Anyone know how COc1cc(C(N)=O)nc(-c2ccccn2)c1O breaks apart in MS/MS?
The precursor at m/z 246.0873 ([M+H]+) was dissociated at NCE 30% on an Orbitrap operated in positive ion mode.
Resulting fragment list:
strong (>30%): 201.066 [C11H9N2O2+]
medium (5-30%): 158.048 [C9H6N2O+] 219.077 229.061 [C12H9N2O3+]
weak (<5%): 186.043 [C10H6N2O2+]
